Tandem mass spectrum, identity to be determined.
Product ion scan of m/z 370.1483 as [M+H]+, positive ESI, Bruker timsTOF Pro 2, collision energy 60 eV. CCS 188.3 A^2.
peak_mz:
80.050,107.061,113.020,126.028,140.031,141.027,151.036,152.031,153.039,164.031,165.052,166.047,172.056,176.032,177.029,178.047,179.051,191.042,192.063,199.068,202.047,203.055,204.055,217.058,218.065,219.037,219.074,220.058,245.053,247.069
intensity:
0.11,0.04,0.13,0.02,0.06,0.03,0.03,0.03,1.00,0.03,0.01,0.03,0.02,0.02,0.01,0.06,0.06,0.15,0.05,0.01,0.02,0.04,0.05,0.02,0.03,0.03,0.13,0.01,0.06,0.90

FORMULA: C19H17F2N5O
SMILES: O=C(c1nn(-c2ccc(F)c(F)c2)c2c1CCC2)N1CCc2[nH]ncc2C1
